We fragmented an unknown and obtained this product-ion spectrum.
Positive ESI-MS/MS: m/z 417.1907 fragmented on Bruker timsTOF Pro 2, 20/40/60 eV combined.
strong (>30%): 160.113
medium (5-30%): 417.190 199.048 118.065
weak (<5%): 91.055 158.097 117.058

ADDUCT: [M+H]+
NEUTRAL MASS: 416.1824
PRECURSOR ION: C22H24F3N4O+
FRAGMENTS: 199.048 C9H6F3N2+, 160.113 C11H14N+, 118.065 C8H8N+
DIAGNOSTIC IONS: 91.055 = benzyl/tropylium
FORMULA: C22H23F3N4O
RDBE: 12
GROUPS: amide, aniline nitrogen, benzene ring, pyrrolidine, imidazole, trifluoromethyl
SMILES: CN(Cc1ccccc1N1CCCC1)C(=O)Cn1c(C(F)(F)F)nc2ccccc21
NAME: N-methyl-N-{[2-(pyrrolidin-1-yl)phenyl]methyl}-2-[2-(trifluoromethyl)-1H-1,3-benzodiazol-1-yl]acetamide
